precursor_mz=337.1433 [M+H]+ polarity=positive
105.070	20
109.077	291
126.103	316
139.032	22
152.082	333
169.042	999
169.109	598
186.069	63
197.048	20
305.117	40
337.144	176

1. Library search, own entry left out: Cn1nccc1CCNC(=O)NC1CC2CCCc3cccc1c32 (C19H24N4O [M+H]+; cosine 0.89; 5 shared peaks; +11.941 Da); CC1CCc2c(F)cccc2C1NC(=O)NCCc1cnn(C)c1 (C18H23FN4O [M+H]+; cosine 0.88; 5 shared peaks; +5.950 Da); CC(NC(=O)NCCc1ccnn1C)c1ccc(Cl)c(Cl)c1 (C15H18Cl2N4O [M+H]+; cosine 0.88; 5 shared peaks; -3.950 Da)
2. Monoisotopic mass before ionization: 336.1353
3. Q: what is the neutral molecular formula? C16H21ClN4O2
4. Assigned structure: COCC(NC(=O)NCCc1ccnn1C)c1ccc(Cl)cc1
5. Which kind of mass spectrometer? Bruker timsTOF Pro 2
6. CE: 20 eV
7. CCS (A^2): 174.0
